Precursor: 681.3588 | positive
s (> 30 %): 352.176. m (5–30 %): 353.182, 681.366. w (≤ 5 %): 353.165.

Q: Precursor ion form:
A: [2M+Na]+
Q: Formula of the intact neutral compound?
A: C17H23N5O2
Q: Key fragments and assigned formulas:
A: 352.176 C17H23N5NaO2+
Q: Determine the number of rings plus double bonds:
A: 9
Q: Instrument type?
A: Bruker timsTOF Pro 2
Q: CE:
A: 20 eV
Q: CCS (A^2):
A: 240.1
